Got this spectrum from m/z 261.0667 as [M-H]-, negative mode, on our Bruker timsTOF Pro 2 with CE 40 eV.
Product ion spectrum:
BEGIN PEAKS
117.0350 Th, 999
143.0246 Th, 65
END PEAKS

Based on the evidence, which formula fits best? C16H10N2O2. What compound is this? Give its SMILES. N#Cc1cccc(NC(=O)c2cc3ccccc3o2)c1.
